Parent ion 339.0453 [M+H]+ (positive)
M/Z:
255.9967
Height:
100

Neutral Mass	338.0378
Formula	C13H15BrN4O2
Fragments	255.9967 C10H11BrNO2+
Groups	amide; methoxy; benzene ring; aryl bromide
Smiles	COc1cc(Br)cc(C(=O)NCCn2cnnc2C)c1
Instrument	Orbitrap ID-X
Collision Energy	NCE 20
